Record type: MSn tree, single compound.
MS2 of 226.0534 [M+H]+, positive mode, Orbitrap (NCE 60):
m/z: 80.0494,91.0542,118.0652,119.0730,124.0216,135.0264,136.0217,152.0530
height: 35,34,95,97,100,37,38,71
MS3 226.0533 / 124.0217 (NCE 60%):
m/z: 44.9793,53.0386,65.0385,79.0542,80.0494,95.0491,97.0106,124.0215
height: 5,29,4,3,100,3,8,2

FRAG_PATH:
C10H12NO3S+, minus C4H6O3 gives C6H6NS+
1. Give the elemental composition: C10H11NO3S
2. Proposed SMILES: O=C(O)CN1C(=O)CCCc2sccc21
